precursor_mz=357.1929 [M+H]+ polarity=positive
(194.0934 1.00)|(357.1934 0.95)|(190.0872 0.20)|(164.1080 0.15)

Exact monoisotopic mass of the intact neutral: 356.1848
Deduce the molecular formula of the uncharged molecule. C19H24N4O3
Identify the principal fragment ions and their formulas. 194.0934 C9H12N3O2+, 190.0872 C11H12NO2+, 164.1080 C10H14NO+
Molecular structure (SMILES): N1(C(=O)Nc2ccnn2CC2CCOC2)CCc2ccc(OC)cc2C1
Which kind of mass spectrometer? Bruker timsTOF Pro 2
Collision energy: 20 eV
Collision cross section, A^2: 190.4
